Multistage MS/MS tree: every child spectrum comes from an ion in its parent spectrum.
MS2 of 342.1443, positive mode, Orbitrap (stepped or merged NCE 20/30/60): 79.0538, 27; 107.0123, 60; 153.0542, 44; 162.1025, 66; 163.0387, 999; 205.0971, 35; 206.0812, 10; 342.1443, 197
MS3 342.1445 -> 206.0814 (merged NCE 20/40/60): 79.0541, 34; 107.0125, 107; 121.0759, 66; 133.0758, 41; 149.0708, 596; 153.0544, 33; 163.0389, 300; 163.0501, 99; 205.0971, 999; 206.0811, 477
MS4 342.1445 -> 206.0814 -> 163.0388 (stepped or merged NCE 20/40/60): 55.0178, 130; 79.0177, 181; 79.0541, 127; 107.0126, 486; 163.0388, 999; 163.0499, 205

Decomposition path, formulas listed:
C18H20N3O4+ -(C7H8N2O)-> C11H12NO3+ -(C2H5N)-> C9H7O3+
Adduct: [M+H]+
Formula: C18H19N3O4
Smiles: Cc1ccc(C(=O)NCCNC(=O)c2ccc3c(c2)OCCO3)cn1
Name: N-{2-[(2,3-dihydro-1,4-benzodioxin-6-ylcarbonyl)amino]ethyl}-6-methylpyridine-3-carboxamide
